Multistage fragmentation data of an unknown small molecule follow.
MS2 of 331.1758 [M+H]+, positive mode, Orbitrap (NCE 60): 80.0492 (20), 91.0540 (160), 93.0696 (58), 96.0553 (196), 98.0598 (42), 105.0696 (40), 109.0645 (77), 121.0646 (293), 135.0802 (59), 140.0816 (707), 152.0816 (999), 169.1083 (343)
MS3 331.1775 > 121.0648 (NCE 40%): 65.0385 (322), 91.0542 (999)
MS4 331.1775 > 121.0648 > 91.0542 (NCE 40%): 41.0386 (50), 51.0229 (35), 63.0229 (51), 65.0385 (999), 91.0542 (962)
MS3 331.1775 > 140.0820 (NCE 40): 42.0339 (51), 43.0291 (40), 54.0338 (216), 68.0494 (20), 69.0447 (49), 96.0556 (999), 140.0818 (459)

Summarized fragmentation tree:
C17H23N4O3+ -(C9H14N4O2)-> C8H9O+ -(CH2O)-> C7H7+
C17H23N4O3+ -(C11H13NO2)-> C6H10N3O+
Best-fit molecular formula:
C17H22N4O3
Putative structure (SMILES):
COc1ccccc1CCC(=O)NCc1nnc2n1CCOCC2
